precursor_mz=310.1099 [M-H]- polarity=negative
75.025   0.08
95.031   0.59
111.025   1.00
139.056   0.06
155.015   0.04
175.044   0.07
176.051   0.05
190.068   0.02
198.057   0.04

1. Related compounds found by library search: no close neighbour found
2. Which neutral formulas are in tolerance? C15H18FNO5 (+0.9 ppm), C12H23Cl2N3O2 (+1.4 ppm), C16H22FNS2 (-1.9 ppm), C9H19FN5O4P (+4.2 ppm), C16H19F2NOS (+5.3 ppm); 39 CHNOPSFCl formulas within 10 ppm
3. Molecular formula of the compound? C15H18FNO5
4. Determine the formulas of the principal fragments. 198.057 C9H9FNO3-; 176.051 C10H7FNO-; 175.044 C10H6FNO-; 111.025 C6H4FO-; 95.031 C6H4F-
5. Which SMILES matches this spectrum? CCOc1c(F)cccc1C(=O)N1CCOC(CC(=O)O)C1
6. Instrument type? Bruker timsTOF Pro 2
7. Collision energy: 40 eV
8. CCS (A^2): 171.3
